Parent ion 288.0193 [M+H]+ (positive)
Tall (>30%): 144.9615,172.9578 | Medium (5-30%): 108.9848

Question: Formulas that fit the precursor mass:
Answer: C12H11Cl2NO3 (+1.5 ppm), C13H6ClF4N (-1.6 ppm), C8H9ClF3N3OS (+4.6 ppm), C12H6N3O4P (+8.5 ppm), C11H8ClF2N3S (+8.6 ppm); 46 CHNOPSFCl formulas within 10 ppm
Question: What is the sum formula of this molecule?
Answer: C12H11Cl2NO3
Question: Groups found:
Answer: carboxylic acid, amide, benzene ring, aryl chloride
Question: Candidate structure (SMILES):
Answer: O=C(O)CN(C(=O)c1cc(Cl)ccc1Cl)C1CC1
Question: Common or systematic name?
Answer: 2-[N-cyclopropyl-1-(2,5-dichlorophenyl)formamido]acetic acid
Question: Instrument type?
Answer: Bruker timsTOF Pro 2
Question: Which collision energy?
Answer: stepped 20/40/60 eV
Question: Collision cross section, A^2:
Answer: 157.2
